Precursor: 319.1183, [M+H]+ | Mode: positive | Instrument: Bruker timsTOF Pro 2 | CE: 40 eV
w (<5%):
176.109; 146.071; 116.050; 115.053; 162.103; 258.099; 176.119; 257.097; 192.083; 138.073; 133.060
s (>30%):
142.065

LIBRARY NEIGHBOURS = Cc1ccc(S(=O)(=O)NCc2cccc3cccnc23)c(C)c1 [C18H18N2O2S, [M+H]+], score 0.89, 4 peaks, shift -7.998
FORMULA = C18H14N4O2
PRECURSOR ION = C18H15N4O2+
FRAGMENTS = 142.065 C10H8N+
SMILES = O=C(O)c1n[nH]c2ccc(NCc3cccc4cccnc34)cc12
NAME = 5-{[(quinolin-8-yl)methyl]amino}-1H-indazole-3-carboxylic acid
